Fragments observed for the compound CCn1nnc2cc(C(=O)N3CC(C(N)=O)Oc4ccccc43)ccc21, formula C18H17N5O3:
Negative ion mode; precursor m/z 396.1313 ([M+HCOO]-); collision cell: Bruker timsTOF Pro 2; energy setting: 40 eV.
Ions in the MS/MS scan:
188.0839; 100 <C10H10N3O-> / 281.1441; 71 <C16H17N4O-> / 146.0713; 53 / 350.1160; 42 / 282.1410; 39 / 118.0672; 38 <C8H8N-> / 350.1301; 37 <C18H16N5O3-> / 160.0765; 37 /
120.0450; 36 <C7H6NO-> / 108.0457; 36 <C6H6NO-> / 190.0438; 32 / 134.0597; 24
CCS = 190.3
